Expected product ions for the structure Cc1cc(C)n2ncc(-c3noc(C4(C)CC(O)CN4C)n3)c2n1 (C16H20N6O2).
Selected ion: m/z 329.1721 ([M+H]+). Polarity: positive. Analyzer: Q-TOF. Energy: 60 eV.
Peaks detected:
strong (>30%): 96.0813 [C6H10N+] 114.0920 [C6H12NO+]
medium (5-30%): 80.0500 [C5H6N+] 81.0577 [C5H7N+]
weak (<5%): 79.0545 [C6H7+] 134.0718 [C7H8N3+]
CCS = 182.8
